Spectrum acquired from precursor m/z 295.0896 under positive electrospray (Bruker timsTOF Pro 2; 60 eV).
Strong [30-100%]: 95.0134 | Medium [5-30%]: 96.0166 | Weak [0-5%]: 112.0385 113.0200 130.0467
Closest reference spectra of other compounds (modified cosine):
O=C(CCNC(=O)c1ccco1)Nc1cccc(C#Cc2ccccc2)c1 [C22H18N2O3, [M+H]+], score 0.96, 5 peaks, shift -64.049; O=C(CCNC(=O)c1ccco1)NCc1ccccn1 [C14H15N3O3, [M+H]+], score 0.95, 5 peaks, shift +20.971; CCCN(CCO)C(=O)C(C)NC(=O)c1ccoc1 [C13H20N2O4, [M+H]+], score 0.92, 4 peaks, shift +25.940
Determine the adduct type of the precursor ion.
[M+H]+
Candidate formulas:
C8H18Cl2F2N4O (-0.8 ppm), C14H12F2N2O3 (+2.5 ppm), C13H17ClF2O3 (-3.8 ppm), C12H9F3N6 (-6.0 ppm), C15H19O2PS (-6.8 ppm); 51 CHNOPSFCl formulas within 10 ppm
Composition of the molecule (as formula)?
C14H12F2N2O3
Assigned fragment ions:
130.0467 C6H6F2N+, 113.0200 C6H3F2+
RDBE:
9
SMILES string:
O=C(CCNC(=O)c1ccco1)Nc1ccc(F)c(F)c1
